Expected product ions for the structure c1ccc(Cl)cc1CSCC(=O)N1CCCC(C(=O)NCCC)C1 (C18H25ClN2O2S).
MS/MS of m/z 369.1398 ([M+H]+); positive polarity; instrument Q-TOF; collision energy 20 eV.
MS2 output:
       m/e     height Annotation
================================
   369.141      100.0 C18H26ClN2O2S+
   171.150       68.1  C9H19N2O+
   153.140       38.8   C9H17N2+
   310.067       10.4 C15H17ClNO2S+
   112.077        9.2   C6H10NO+
   125.016        7.7
   351.129        6.8 C18H24ClN2OS+
   152.071        6.5  C8H10NO2+
   282.071        3.5 C14H17ClNOS+
   309.084        3.2 C15H18ClN2OS+
Collision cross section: 183.8
